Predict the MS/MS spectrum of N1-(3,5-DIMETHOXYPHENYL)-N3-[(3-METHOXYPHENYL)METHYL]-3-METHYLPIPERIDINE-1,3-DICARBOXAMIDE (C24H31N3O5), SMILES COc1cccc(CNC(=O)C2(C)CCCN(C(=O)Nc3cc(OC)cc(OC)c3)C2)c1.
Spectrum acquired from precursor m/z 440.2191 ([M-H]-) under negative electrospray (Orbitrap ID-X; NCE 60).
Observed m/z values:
mz = [261.161, 192.103, 120.046, 177.080, 246.138]
abundance = [1000, 685, 63, 56, 29]
annotation = ["C15H21N2O2-", "C11H14NO2-", "C7H6NO-", "C10H11NO2-", "C14H18N2O2-"]
